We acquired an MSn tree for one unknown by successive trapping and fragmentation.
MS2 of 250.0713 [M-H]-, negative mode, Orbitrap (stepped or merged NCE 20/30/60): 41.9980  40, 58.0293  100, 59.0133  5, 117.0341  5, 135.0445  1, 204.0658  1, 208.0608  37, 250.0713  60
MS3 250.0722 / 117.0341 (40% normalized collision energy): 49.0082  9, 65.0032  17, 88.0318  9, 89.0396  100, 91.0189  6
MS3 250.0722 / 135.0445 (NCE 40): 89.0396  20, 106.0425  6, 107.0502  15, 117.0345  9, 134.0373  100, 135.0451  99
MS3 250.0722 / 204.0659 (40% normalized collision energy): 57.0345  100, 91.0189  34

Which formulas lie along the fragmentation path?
C12H12NO5-, minus C4H7NO4 gives C8H5O-
C12H12NO5-, minus C4H5NO3 gives C8H7O2-
C12H12NO5-, minus CH2O2 gives C11H10NO3-
- Anyone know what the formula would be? C12H13NO5
- SMILES: CC(=O)NC(CC(=O)O)c1ccc2c(c1)OCO2
